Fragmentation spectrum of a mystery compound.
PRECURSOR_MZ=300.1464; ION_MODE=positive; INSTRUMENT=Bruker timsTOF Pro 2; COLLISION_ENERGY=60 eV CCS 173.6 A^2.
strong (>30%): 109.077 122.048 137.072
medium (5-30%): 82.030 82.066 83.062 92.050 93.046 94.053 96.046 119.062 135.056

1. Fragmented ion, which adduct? [M+H]+
2. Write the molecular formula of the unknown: C15H17N5O2
3. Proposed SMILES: CCc1nn(C)cc1C(=O)Nc1cn(C)nc1-c1ccco1
